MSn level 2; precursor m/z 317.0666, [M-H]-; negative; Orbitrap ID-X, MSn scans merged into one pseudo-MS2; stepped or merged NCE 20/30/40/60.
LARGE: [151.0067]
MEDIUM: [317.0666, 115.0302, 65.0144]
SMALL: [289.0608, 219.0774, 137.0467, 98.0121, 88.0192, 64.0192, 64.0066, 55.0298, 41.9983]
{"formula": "C12H11ClN8O", "precursor_ion": "C12H10ClN8O-", "smiles": "Cn1cnnc1CNC(=O)c1ccc(-n2cnnn2)cc1Cl", "name": "2-chloro-N-[(4-methyl-4H-1,2,4-triazol-3-yl)methyl]-4-(1H-1,2,3,4-tetrazol-1-yl)benzamide"}
